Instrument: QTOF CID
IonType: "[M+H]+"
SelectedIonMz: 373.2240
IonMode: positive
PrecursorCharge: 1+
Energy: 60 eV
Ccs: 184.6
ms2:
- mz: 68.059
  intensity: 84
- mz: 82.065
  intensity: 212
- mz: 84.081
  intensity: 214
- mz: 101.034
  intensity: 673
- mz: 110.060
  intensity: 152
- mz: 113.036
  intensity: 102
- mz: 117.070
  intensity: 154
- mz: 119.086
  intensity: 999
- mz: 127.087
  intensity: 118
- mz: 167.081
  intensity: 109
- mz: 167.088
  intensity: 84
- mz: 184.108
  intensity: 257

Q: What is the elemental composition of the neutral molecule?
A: C20H28N4O3
Q: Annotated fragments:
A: 184.108 C8H14N3O2+, 119.086 C9H11+, 101.034 C3H5N2O2+, 84.081 C5H10N+, 82.065 C5H8N+
Q: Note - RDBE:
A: 9
Q: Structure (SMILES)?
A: Cc1cc(C)cc(CC(C)NC(=O)N2CCC(CN3C(=O)CNC3=O)C2)c1
